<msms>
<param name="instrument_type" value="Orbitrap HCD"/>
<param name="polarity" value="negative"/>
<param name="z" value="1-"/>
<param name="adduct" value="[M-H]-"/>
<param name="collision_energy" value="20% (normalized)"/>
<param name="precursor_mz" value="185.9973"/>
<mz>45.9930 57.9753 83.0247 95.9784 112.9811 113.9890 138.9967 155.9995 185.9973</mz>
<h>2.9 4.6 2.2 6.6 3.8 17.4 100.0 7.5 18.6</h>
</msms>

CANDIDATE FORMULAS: C8HF4N (+0.3 ppm), C4H7ClFNO4 (-1.0 ppm), C3H7F2N3S2 (-2.0 ppm), C5H5N3O3S (-3.1 ppm)
FORMULA: C5H5N3O3S
FRAGMENTS: 155.9995 C5H4N2O2S-; 138.9967 C5H3N2OS-; 113.9890 C3H2N2OS-; 112.9811 C3HN2OS-; 95.9784 C3N2S-
RDBE: 5
CLASS: Organic nitrogen compounds > Organonitrogen compounds > N-arylamides
SMILES: CC(=O)Nc1ncc([N+](=O)[O-])s1
NAME: Nithiamide
